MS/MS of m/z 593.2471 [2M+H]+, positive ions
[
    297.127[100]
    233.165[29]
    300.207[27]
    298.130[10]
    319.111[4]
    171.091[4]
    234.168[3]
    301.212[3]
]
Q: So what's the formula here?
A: C14H20N2O3S
Q: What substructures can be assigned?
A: amide, sulfonamide, benzene ring, piperidine
Q: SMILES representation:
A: C1CCC(NC(C)=O)CN1S(=O)(=O)Cc1ccccc1
Q: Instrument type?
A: Bruker timsTOF Pro 2
Q: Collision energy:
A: 20 eV
Q: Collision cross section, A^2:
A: 237.3
